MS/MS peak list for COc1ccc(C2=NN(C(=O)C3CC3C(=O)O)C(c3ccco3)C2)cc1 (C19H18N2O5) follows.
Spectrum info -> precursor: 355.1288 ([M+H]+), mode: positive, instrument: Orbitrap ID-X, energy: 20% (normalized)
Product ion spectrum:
355.128 58
337.118 546
243.113 481
226.086 280
190.050 67
175.087 999
148.076 22
113.023 34
96.044 50
